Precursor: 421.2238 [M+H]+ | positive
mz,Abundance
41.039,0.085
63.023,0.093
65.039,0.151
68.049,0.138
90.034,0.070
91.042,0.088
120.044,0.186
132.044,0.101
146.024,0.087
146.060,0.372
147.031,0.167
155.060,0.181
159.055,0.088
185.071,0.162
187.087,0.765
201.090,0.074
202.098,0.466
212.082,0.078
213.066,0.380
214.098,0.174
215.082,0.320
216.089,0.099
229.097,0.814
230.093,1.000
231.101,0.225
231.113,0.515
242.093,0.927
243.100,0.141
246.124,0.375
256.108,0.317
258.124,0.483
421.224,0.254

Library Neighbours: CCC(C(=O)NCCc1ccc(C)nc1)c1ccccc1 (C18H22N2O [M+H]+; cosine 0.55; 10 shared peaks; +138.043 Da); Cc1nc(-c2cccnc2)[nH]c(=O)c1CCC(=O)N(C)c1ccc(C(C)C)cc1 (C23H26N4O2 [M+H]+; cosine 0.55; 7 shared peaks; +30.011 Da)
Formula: C24H28N4O3
Fragments: 242.093 C13H12N3O2+; 231.113 C13H15N2O2+; 230.093 C12H12N3O2+; 229.097 C13H13N2O2+; 187.087 C11H11N2O+
Rdbe: 13
Smiles: COc1cc2nc(C3CC3)nc(N3CCN(c4ccccc4OC)CC3)c2cc1OC
Instrument: Orbitrap ID-X, MSn scans merged into one pseudo-MS2
Collision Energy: stepped or merged NCE 20/40/60
